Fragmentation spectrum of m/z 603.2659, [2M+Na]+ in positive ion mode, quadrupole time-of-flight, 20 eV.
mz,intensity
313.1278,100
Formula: C14H18N4O3
Fragments: 313.1278 C14H18N4NaO3+
